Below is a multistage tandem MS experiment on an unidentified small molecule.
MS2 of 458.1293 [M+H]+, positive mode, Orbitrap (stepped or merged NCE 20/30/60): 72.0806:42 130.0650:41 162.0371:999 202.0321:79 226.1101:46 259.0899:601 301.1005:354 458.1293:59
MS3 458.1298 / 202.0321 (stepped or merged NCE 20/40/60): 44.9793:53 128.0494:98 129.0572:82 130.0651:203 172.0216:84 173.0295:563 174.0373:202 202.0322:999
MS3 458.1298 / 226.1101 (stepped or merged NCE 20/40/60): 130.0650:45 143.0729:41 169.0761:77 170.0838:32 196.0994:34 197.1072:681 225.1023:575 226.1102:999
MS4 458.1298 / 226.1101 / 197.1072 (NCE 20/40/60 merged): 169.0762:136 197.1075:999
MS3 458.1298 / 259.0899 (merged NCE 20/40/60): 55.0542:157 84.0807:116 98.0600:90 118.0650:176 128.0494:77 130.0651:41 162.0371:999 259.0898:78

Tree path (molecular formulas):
C23H25ClN3O3S+, minus C12H17ClN2O2 gives C11H8NOS+
C23H25ClN3O3S+, minus C9H10ClNO2 gives C14H15N2OS+
- Top-ranked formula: C23H24ClN3O3S
- What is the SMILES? C(=O)(Cn1cc(SCC(=O)Nc2cc(Cl)ccc2OC)c2ccccc21)N1CCCC1
